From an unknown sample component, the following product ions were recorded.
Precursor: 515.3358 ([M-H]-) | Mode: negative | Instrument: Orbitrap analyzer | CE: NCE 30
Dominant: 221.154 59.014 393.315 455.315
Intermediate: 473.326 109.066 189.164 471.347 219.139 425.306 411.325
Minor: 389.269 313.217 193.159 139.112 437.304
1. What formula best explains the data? C31H48O6
2. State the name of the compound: fusidic acid
3. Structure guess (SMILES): CC(=O)OC1CC2(C)C(CC(O)C3C4(C)CCC(O)C(C)C4CCC32C)C1=C(CCC=C(C)C)C(=O)O
4. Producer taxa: Escherichia coli
